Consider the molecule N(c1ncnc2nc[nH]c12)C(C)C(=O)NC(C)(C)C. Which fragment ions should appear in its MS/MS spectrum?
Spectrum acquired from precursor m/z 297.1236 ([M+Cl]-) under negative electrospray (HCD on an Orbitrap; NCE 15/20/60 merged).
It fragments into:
intense [30-100%]: [160.0621 [C7H6N5-], 261.1468 [C12H17N6O-]]
moderate [5-30%]: [133.0387 [C5H3N5-], 134.0466 [C5H4N5-]]
faint [0-5%]: [92.0248, 119.0356 [C5H3N4-], 173.0335, 188.0569 [C8H6N5O-]]
